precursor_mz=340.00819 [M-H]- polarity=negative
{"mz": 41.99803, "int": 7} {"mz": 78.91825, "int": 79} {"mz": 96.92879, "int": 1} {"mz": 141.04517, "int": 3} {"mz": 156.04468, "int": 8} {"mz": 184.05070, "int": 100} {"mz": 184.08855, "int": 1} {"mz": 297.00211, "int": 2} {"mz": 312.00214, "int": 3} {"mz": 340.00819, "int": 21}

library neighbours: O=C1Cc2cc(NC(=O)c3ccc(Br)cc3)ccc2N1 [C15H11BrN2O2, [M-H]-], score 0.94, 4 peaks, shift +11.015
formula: C16H12BrN3O
precursor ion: C16H11BrN3O-
fragments: 184.05070 C10H6N3O-; 78.91825 Br-; 41.99803 CNO-
groups: amide; benzene ring; pyrazole; aryl bromide
smiles: O=C(Nc1ccc(-c2ccn[nH]2)cc1)c1ccc(Br)cc1
instrument: Orbitrap ID-X
collision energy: NCE 45%
